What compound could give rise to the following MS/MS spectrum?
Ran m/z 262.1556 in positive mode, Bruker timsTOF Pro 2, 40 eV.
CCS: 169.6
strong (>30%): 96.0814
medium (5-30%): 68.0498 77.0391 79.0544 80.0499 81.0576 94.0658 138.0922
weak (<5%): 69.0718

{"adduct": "[M+H]+", "fragments": "138.0922 C8H12NO+; 96.0814 C6H10N+; 94.0658 C6H8N+; 81.0576 C5H7N+; 80.0499 C5H6N+", "formula": "C14H19N3O2", "smiles": "CCc1cc(=O)n(Cc2ncc(C(C)(C)C)o2)cn1"}
